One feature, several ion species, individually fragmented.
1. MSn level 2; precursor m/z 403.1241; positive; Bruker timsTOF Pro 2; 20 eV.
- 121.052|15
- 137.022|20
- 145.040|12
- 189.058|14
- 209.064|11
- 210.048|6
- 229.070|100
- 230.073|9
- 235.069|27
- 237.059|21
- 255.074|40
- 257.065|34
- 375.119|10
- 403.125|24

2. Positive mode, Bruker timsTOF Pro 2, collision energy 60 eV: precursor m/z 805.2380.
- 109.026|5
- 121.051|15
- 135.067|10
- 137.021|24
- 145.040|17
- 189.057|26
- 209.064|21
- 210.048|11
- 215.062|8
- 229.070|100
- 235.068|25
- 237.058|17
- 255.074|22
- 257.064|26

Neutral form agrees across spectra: 402.1168 from 403.1241 as [M+H]+, 402.1154 from 805.2380 as [2M+H]+.
- Give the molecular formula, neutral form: C17H13F3N8O
- Fragment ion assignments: from the [2M+H]+ precursor, 255.074 C12H10F3N2O+, 109.026 C4H4F3+
- Record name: 3-phenyl-5-(1-{[1,2,3,4]tetrazolo[1,5-a]pyrazin-8-yl}-3-(trifluoromethyl)pyrrolidin-3-yl)-1,2,4-oxadiazole
- Structure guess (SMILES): FC(F)(F)C1(c2nc(-c3ccccc3)no2)CCN(c2nccn3nnnc23)C1
